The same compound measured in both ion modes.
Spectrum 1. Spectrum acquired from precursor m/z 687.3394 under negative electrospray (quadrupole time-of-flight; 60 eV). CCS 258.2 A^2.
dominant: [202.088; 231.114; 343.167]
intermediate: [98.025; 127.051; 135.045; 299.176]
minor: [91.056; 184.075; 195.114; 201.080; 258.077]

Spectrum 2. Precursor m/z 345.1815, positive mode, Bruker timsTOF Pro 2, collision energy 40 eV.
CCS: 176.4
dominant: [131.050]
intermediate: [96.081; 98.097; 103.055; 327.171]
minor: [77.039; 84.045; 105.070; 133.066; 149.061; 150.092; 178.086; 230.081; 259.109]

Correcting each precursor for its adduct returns 344.1733 from 687.3394 as [2M-H]-; 344.1742 from 345.1815 as [M+H]+.
MolecularFormula: C19H24N2O4. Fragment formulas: from the [M+H]+ precursor, 327.171 C19H23N2O3+, 131.050 C9H7O+, 103.055 C8H7+, 98.097 C6H12N+, 96.081 C6H10N+. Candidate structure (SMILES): C1(C(=O)NCCc2ccc(C(=O)O)cc2)CC(=O)N(C2CCCC2)C1. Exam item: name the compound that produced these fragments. 4-{2-[(1-cyclopentyl-5-oxopyrrolidin-3-yl)formamido]ethyl}benzoic acid.
